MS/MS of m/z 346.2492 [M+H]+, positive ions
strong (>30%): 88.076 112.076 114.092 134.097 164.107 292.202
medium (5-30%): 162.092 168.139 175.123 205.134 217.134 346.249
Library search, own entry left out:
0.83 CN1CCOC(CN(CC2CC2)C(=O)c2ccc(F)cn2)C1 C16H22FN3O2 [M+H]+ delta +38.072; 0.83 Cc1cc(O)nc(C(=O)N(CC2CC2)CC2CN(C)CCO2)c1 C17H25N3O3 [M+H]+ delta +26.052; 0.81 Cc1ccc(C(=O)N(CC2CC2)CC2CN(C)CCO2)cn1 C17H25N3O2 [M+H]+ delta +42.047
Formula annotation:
C20H31N3O2
Molecular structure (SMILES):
CN1CCOC(CN(CC2CC2)C(=O)c2ccc(C(C)(C)C)cn2)C1
Record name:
5-tert-butyl-N-(cyclopropylmethyl)-N-[(4-methylmorpholin-2-yl)methyl]pyridine-2-carboxamide
Instrument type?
Bruker timsTOF Pro 2
Collision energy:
40 eV
CCS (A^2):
189.5
